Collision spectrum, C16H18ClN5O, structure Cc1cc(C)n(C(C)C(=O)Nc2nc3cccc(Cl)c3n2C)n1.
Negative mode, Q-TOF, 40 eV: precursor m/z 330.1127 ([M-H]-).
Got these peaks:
strong (>30%): 165.010 180.033
medium (5-30%): 95.061 234.044
weak (<5%): 191.998 216.026 216.033 330.117
Collision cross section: 181.6
